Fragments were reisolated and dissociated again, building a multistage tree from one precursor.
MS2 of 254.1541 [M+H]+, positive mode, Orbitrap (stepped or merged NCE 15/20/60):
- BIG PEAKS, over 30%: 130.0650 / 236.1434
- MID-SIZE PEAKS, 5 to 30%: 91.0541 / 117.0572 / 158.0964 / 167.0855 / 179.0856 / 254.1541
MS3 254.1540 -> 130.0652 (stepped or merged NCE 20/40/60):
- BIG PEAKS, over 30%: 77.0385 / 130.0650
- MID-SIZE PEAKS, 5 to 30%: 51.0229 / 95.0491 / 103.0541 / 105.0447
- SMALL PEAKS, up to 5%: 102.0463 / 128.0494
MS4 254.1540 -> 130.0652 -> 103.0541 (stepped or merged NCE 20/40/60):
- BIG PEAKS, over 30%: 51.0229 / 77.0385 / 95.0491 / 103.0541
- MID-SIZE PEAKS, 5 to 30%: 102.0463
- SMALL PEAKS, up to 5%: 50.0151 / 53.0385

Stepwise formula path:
C17H20NO+ -(C8H12O)-> C9H8N+ -(CHN)-> C8H7+
Question: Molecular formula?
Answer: C17H19NO
Question: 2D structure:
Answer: OC(c1ccccc1)(c1ccccc1)C1CCCN1
